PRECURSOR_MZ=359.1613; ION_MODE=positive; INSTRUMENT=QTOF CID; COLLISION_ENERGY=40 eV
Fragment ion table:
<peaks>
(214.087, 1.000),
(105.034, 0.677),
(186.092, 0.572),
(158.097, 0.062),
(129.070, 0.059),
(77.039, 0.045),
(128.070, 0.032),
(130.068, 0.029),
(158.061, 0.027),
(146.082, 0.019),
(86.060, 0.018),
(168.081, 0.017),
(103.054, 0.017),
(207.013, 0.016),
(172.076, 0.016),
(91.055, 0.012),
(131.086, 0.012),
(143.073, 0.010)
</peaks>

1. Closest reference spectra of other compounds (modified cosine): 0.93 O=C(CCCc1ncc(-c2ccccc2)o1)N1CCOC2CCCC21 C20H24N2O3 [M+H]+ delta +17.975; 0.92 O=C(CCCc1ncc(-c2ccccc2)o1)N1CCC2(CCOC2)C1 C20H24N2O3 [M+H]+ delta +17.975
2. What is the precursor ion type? [M+H]+
3. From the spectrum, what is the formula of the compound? C19H22N2O5
4. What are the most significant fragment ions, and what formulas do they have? 214.087 C13H12NO2+, 186.092 C12H12NO+, 158.097 C11H12N+
5. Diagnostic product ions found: 77.039 = phenyl
6. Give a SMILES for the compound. O=C(O)CC1CN(C(=O)CCCc2ncc(-c3ccccc3)o2)CCO1
